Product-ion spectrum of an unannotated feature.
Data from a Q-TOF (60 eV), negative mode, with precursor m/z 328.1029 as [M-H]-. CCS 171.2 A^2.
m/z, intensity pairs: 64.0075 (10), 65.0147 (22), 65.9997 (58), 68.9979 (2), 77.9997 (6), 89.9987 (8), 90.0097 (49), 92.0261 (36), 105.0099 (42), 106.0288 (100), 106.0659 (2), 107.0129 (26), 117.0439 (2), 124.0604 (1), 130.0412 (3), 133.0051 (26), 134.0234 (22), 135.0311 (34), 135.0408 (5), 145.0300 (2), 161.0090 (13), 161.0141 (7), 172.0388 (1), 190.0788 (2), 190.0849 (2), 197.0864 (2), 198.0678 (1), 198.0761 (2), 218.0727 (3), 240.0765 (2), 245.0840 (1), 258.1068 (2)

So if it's [M-H]-, the molecule itself is 328.1029 + 1.0073 = 329.1102 Da.
54 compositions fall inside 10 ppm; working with C13H14F3N5O2 (+0.7 ppm; RDBE 8).
Given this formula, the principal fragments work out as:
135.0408 C6H6F3-, loss of C7H7N5O2
135.0311 C5H3N4O-, loss of C8H10F3NO
134.0234 C5H3F3N-, loss of C8H10N4O2
Fragment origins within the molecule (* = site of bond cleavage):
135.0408 *C(C)CCC(*)C(F)(F)F
135.0311 *c1n[nH]c2c(=O)[nH]cnc12
Structure: CC1CCC(C(F)(F)F)CN1C(=O)c1n[nH]c2c(=O)[nH]cnc12 (C13H14F3N5O2).
